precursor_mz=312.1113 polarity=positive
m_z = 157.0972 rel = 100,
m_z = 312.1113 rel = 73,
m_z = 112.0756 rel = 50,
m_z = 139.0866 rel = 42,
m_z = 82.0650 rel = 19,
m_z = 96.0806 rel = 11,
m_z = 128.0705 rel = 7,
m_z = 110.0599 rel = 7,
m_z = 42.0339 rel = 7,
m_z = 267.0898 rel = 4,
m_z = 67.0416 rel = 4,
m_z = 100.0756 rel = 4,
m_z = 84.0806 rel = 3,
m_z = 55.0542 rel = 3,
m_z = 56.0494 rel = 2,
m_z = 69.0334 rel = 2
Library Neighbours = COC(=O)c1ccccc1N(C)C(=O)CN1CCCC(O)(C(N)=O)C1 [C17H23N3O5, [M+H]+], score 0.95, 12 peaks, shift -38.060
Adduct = [M+H]+
Candidate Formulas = C11H21NO7S (+0.5 ppm), C14H18ClN3O3 (+1.1 ppm), C12H20ClF2N3S (+1.8 ppm), C11H19ClFN3O4 (-2.5 ppm), C9H19Cl2N7O (+3.9 ppm); 20 CHNOPSFCl formulas within 5 ppm
Formula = C14H18ClN3O3
Smiles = c1(Cl)ccccc1NC(=O)CN1CCCC(O)(C(N)=O)C1
Instrument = Orbitrap ID-X, MSn scans merged into one pseudo-MS2
Collision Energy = merged NCE 15/20/30/40/60
